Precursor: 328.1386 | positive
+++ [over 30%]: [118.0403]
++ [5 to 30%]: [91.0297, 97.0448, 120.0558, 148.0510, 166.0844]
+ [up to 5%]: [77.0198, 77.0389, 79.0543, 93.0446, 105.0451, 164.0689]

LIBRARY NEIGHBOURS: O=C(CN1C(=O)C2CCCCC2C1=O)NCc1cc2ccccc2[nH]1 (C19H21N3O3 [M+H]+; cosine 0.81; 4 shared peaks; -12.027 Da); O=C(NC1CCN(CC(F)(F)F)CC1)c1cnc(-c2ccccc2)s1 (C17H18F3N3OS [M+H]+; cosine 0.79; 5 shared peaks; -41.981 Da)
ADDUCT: [M+H]+
FORMULA: C14H16F3N5O
FRAGMENTS: 166.0844 C7H11F3N+; 164.0689 C7H9F3N+; 148.0510 C7H6N3O+; 120.0558 C6H6N3+; 118.0403 C6H4N3+; 93.0446 C5H5N2+; 79.0543 C6H7+
GROUPS: amide, primary amine, piperidine, pyrimidine, trifluoromethyl
SMILES: NCC1CN(C(=O)c2ncnc3[nH]ccc23)CCC1C(F)(F)F
INSTRUMENT: Bruker timsTOF Pro 2
COLLISION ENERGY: 60 eV
CCS: 172.2
